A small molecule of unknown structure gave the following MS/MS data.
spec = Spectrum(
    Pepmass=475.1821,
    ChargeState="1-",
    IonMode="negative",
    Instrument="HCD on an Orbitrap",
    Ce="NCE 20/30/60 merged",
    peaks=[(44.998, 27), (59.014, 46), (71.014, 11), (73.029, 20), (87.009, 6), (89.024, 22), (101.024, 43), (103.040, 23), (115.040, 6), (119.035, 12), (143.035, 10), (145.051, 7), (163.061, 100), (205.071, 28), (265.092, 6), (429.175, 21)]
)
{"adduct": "[M+HCOO]-", "formula": "C20H30O10", "smiles": "CC1OC(OCC2OC(OCCc3ccccc3)C(O)C(O)C2O)C(O)C(O)C1O", "name": "2-Phenylethyl D-rutinoside", "reported_from": "Atractylodes lancea, Atractylodes japonica"}
